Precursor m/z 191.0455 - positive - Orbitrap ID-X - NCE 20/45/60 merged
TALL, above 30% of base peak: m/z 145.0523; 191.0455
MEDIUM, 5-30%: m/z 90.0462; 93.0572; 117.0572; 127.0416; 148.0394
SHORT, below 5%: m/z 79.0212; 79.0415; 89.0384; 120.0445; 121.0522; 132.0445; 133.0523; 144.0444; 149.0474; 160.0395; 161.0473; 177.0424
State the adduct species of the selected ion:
[M+H]+
What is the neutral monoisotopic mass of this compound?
190.0378
Formulas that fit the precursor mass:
C9H6N2O3 (+2.0 ppm), C4H9F3N2OS (-2.9 ppm), C6H7FN2O4 (-4.0 ppm); 4 CHNOPSFCl formulas within 5 ppm
Proposed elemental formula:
C9H6N2O3
Structural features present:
phenol; nitro; benzene ring; pyridine
Proposed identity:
Nitroxoline
Translate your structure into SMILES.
O=[N+]([O-])c1ccc(O)c2ncccc12
